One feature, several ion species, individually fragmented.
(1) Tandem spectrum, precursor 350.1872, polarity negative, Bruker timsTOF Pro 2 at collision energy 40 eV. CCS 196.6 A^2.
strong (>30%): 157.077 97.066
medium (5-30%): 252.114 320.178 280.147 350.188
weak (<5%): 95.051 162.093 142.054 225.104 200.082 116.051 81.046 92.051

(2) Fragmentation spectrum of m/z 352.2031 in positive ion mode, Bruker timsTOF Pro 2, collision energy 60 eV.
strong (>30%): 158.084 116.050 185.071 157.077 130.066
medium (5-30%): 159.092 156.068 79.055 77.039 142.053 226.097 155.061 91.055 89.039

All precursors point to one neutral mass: 351.1945 from 350.1872 as [M-H]-, 351.1958 from 352.2031 as [M+H]+.
{"formula": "C21H25N3O2", "fragments": "from the [M+H]+ precursor, 185.071 C11H9N2O+; 158.084 C10H10N2+; 157.077 C10H9N2+; 130.066 C9H8N+; 116.050 C8H6N+", "smiles": "Cc1ccn(-c2ccc(C(=O)NC3C4CCOC4C34CCCC4)cc2)n1", "name": "4-(3-methyl-1H-pyrazol-1-yl)-N-{4-oxaspiro[bicyclo[3.2.0]heptane-6,1'-cyclopentan]-7-yl}benzamide"}
